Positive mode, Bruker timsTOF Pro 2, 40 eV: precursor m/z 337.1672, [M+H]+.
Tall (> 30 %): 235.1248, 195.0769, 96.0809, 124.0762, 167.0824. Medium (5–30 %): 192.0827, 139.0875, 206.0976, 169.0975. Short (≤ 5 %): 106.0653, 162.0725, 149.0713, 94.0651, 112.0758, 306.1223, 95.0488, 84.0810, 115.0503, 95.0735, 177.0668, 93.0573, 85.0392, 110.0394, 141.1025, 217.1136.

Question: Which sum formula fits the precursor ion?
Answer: C16H22FN4O3+
Question: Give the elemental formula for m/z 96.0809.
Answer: C6H10N+
Question: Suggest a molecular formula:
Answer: C16H21FN4O3
Question: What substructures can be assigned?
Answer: amide, tertiary amine, urea, benzene ring, piperidine, aryl fluoride
Question: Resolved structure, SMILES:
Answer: CNC(=O)NC(=O)CN1CCC(C(=O)Nc2ccc(F)cc2)CC1
